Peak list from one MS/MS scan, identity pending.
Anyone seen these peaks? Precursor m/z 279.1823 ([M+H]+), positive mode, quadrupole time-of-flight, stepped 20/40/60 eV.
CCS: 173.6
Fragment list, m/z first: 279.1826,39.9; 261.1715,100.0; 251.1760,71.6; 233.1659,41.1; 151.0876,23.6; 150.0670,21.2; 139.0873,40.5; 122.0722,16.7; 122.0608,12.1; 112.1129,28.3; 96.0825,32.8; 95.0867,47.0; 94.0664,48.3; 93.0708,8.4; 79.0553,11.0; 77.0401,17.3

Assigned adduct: [M+H]+. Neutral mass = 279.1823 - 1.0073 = 278.1750 Da.
Filtering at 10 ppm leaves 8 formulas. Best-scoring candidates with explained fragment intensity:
C11H23FN4O3 -1.4 ppm, 70%
C14H22N4O2 +2.7 ppm, 90%
C9H23ClN8 +5.8 ppm, 39%
Result: C14H22N4O2 explains the most MS/MS signal at +2.7 ppm, RDBE 6.
So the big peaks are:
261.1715 C14H21N4O+, loss of water (H2O)
150.0670 C7H8N3O+, loss of C7H15NO
122.0722 C6H8N3+, loss of C8H15NO2
112.1129 C7H14N+, loss of C7H9N3O2
96.0825 C6H10N+, loss of C8H13N3O2
95.0867 C7H11+, loss of C7H12N4O2
94.0664 C6H8N+, loss of C8H15N3O2
Putative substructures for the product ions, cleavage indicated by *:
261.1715 *C1CCCCC1CNC(=O)C1CCc2[nH]nnc2C1
150.0670 *C(=O)C1CCc2[nH]nnc2C1
122.0722 *C1CCc2[nH]nnc2C1
112.1129 *NCC1CCCCC1*
Assigned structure O=C(NCC1CCCCC1O)C1CCc2[nH]nnc2C1; molecular formula C14H22N4O2.
